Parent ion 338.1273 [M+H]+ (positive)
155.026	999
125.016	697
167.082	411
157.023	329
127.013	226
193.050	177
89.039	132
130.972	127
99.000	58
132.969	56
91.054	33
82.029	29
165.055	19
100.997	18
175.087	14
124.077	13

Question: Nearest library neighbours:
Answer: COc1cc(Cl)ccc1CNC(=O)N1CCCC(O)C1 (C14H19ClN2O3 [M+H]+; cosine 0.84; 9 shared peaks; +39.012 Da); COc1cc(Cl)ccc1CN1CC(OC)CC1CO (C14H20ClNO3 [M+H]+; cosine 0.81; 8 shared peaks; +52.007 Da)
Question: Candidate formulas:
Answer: C12H21F2N5S2 (-1.8 ppm), C16H20ClN3O3 (+2.1 ppm), C12H18F3N5OS (+4.8 ppm), C9H22F3N5OS2 (-5.2 ppm), C21H20ClNO (-9.8 ppm); 62 CHNOPSFCl formulas within 10 ppm
Question: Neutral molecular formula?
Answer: C16H20ClN3O3
Question: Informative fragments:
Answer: 125.016 = chlorobenzyl; 91.054 = benzyl/tropylium
Question: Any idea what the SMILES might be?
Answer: COc1cc(Cl)ccc1CNC(=O)NCc1cc(C(C)C)no1
Question: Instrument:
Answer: Bruker timsTOF Pro 2
Question: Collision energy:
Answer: 20/40/60 eV combined
Question: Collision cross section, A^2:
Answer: 181.8
